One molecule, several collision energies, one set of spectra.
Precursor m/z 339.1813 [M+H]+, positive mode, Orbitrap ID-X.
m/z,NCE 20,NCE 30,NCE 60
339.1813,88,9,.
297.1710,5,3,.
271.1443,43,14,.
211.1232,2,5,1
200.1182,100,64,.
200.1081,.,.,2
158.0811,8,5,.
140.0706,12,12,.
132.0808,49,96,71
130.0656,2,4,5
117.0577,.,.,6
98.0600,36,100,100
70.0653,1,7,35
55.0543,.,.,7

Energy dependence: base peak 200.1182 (C12H14N3+) at low CE -> 98.0600 (C5H8NO+) at high CE.
- Assigned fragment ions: 271.1443 C16H19N2O2+; 200.1182 C12H14N3+; 140.0706 C7H10NO2+; 132.0808 C9H10N+; 98.0600 C5H8NO+; 70.0653 C4H8N+
- What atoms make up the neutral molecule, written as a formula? C19H22N4O2
- What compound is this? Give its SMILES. CC(=O)N1CCC(C(=O)N2CC(n3cccn3)Cc3ccccc32)C1
